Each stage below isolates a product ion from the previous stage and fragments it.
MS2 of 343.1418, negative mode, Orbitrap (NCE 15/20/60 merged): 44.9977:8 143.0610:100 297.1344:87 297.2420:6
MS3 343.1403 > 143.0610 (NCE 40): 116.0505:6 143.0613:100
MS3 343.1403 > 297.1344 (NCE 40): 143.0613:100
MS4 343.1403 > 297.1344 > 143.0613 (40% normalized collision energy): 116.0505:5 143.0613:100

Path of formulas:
C17H19N4O4- -(C8H12N2O4)-> C9H7N2-
C17H19N4O4- -(CH2O2)-> C16H17N4O2- -(C7H10N2O2)-> C9H7N2-
1. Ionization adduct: [M+HCOO]-
2. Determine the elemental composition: C16H18N4O2
3. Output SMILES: O=C(NCC(=O)N1CCCC1)Nc1ccc2cnccc2c1
